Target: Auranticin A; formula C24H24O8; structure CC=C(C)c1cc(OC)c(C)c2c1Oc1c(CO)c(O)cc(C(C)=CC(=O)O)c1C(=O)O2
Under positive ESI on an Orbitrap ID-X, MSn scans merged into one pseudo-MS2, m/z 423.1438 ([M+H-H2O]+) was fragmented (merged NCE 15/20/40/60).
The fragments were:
major, above 30% of base peak: 361.143 [C23H21O4+] 405.133 [C24H21O6+]
moderate, 5-30%: 377.139 [C23H21O5+] 423.145 [C24H23O7+]
